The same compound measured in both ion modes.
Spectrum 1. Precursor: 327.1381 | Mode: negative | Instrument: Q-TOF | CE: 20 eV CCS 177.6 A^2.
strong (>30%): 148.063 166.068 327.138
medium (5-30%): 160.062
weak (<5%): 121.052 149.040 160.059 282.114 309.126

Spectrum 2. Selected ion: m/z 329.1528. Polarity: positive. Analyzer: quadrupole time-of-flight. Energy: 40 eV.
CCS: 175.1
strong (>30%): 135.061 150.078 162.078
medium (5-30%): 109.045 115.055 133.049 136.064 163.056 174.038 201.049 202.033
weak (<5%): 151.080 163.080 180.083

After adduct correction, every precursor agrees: 328.1454 from 327.1381 as [M-H]-, 328.1455 from 329.1528 as [M+H]+.
formula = C16H17FN6O
fragments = from the [M-H]- precursor, 166.068 C9H9FNO-, 160.062 C7H6N5-, 148.063 C6H6N5-
smiles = Cn1ncc2c(NCC(Cc3ccc(F)cc3)C(N)=O)ncnc21
